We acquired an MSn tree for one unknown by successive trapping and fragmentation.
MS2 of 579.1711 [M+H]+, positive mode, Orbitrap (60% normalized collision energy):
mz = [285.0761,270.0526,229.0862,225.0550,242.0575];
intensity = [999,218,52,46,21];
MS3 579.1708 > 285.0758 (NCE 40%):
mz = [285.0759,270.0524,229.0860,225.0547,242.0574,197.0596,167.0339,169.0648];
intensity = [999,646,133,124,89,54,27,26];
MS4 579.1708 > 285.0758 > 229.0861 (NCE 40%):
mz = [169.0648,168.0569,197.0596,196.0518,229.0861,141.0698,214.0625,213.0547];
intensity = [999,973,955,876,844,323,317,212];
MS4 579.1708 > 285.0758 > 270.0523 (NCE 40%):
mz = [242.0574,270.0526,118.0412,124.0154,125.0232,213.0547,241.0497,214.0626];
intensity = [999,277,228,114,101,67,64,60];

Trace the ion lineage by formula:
C27H31O14+ -(C11H18O9)-> C16H13O5+ -(C2O2)-> C14H13O3+
C27H31O14+ -(C11H18O9)-> C16H13O5+ -(CH3)-> C15H10O5+
1. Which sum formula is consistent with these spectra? C27H30O14
2. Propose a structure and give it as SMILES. COc1cc2c(=O)c(-c3ccc(O)cc3)coc2cc1OC1OC(COC2OCC(O)C(O)C2O)C(O)C(O)C1O
3. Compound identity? 6''-O-xylosyl-glycitin
